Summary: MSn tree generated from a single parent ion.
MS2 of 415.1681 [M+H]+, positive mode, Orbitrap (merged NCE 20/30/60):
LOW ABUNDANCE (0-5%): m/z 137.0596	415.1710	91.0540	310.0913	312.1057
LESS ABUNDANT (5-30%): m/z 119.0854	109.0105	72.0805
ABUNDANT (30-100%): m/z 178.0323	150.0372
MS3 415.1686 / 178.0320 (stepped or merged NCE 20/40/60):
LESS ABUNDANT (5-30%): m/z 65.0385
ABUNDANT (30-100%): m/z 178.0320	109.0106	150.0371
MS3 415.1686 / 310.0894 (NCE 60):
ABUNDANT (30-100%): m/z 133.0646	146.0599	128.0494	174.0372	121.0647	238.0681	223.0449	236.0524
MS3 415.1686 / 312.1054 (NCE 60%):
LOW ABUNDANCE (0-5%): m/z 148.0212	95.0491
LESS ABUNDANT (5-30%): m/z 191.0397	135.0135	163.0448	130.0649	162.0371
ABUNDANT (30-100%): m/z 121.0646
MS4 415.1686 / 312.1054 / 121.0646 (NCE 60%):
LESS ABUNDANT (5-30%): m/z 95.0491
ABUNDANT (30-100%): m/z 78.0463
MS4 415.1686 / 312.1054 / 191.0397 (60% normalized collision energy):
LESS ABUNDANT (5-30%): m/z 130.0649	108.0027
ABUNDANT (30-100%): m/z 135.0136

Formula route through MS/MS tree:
C22H27N2O4S+, minus C13H19NO3 gives C9H8NOS+
C22H27N2O4S+, minus C4H11NO2 gives C18H16NO2S+
C22H27N2O4S+, minus C4H9NO2 gives C18H18NO2S+, minus C10H9NOS gives C8H9O+
C22H27N2O4S+, minus C4H9NO2 gives C18H18NO2S+, minus C8H9O gives C10H9NOS+
{"formula": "C22H26N2O4S", "smiles": "C(CN1C(=O)C(OC(C)=O)C(c2ccc(OC)cc2)Sc2ccccc21)N(C)C", "name": "diltiazem"}
